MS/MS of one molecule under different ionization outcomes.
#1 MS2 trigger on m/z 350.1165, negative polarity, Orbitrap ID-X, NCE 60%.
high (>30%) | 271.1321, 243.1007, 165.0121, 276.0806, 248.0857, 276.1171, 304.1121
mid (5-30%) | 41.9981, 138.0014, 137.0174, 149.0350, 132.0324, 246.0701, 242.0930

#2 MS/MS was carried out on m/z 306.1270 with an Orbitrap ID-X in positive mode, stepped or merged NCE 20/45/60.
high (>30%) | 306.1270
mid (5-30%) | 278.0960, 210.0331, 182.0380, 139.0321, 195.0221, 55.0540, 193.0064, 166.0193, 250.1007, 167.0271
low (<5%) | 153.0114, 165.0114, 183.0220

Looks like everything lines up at 305.1183 from 350.1165 as [M+HCOO]-; 305.1197 from 306.1270 as [M+H]+ neutral.
Q: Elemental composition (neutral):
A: C15H19N3O2S
Q: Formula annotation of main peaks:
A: from the [M+HCOO]- precursor, 276.1171 C14H18N3OS-; 276.0806 C13H14N3O2S-; 271.1321 C15H17N3O2-; 248.0857 C12H14N3OS-; 165.0121 C7H5N2OS-
Q: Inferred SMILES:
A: CCC1(CNC(=O)c2cnc3c(c2)NC(=O)CS3)CCC1
